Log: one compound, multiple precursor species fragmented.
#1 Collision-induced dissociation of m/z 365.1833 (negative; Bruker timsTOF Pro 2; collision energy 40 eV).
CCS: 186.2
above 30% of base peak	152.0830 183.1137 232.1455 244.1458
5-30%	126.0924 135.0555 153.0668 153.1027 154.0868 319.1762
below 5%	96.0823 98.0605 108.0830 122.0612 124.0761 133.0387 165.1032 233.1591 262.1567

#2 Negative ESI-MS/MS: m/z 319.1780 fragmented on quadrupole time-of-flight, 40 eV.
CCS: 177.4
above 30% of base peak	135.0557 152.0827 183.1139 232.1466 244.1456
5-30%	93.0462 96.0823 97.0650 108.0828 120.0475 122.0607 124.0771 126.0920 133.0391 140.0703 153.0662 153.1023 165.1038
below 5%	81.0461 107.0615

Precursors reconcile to 320.1851 from 365.1833 as [M+HCOO]-; 320.1853 from 319.1780 as [M-H]-.
Predicted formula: C16H24N4O3. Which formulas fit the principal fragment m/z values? from the [M-H]- precursor, 244.1456 C14H18N3O-, 232.1466 C13H18N3O-, 183.1139 C9H15N2O2-, 152.0827 C7H10N3O-, 135.0557 C7H7N2O-. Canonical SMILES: CNC(=O)C12CCOCC1CN(C(=O)CCc1cncn1C)C2.
